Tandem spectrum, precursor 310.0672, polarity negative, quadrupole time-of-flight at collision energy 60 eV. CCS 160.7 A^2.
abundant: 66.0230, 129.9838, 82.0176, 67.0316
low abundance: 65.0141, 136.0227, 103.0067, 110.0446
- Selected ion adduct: [M-H]-
- Mass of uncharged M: 311.0740
- Looking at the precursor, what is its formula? C13H13FN3O3S-
- Assigned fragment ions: 129.9838 C3H2N2O2S-
- Provide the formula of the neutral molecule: C13H14FN3O3S
- Calc. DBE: 8
- Key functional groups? aniline nitrogen, sulfonamide, benzene ring, pyrazole, aryl fluoride
- Which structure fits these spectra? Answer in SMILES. O=S(=O)(Nc1cc(F)ccc1OCC1CC1)c1cn[nH]c1
